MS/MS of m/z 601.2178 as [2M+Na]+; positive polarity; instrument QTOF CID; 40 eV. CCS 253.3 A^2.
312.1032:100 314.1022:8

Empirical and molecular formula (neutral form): C16H19NO2S
What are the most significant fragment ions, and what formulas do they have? 312.1032 C16H19NNaO2S+
